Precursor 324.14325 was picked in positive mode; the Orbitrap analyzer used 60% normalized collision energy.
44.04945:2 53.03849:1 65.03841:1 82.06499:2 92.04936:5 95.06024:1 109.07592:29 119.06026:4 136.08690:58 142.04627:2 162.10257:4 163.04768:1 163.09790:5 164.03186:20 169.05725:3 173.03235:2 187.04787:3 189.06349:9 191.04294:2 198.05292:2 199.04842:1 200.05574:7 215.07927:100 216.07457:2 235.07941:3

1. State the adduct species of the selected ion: [M+H]+
2. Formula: C15H16F3N5
3. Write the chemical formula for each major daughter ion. 215.07927 C10H10F3N2+; 189.06349 C8H8F3N2+; 136.08690 C7H10N3+
4. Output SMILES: Cc1cncnc1N1CCN(c2ccc(C(F)(F)F)cn2)CC1
